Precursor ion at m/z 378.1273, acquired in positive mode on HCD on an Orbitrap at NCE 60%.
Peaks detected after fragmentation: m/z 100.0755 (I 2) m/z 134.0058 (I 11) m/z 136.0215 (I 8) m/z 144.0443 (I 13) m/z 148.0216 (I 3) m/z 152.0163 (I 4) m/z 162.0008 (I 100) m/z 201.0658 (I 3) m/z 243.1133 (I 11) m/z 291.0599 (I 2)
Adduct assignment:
[M+H]+
What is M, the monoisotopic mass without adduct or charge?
377.1198
Deduce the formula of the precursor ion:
C21H20N3O2S+
Key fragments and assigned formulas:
243.1133 C14H15N2O2+; 162.0008 C8H4NOS+; 144.0443 C9H6NO+; 136.0215 C7H6NS+; 134.0058 C7H4NS+
Which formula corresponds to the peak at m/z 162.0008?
C8H4NOS+
Product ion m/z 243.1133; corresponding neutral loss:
C7H5NS
Chemical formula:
C21H19N3O2S
Calc. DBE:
14
What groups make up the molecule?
amide, ketone, benzene ring, pyridine, indole, thiophene
Best-matching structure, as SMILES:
CC(C)NC(=O)Cn1cc(C(=O)c2cc3cccnc3s2)c2ccccc21
